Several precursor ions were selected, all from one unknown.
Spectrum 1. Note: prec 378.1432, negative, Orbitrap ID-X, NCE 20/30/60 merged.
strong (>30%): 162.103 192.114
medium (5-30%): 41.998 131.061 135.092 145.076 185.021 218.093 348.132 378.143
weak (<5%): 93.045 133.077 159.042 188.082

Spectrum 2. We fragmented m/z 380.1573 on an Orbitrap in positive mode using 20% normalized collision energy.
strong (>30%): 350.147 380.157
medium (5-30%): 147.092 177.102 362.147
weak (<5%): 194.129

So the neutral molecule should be 379.1505 from 378.1432 as [M-H]-; 379.1500 from 380.1573 as [M+H]+.
FORMULA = C19H20F3N3O2
FRAGMENTS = from the [M-H]- precursor, 218.093 C11H12N3O2-; 192.114 C10H14N3O-; 162.103 C9H12N3-; 145.076 C9H9N2-; 131.061 C8H7N2-
SMILES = O=C(Cc1ccc(C(F)(F)F)cc1)N1CCc2[nH]cnc2C12CCOCC2
